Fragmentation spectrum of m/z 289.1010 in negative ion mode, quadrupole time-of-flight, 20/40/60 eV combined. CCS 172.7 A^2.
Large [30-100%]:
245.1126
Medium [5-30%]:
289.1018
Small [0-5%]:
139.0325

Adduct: [M-H]-
Neutral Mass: 290.1089
Candidate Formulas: C12H16F2N2O4 (+1.6 ppm), C15H18N2O2S (-2.1 ppm), C14H23ClO2S (-8.5 ppm); 39 CHNOPSFCl formulas within 10 ppm
Formula: C15H18N2O2S
Precursor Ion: C15H17N2O2S-
Smiles: C1CC2C=CC1C1CN(Cc3nc(C(=O)O)cs3)CC21
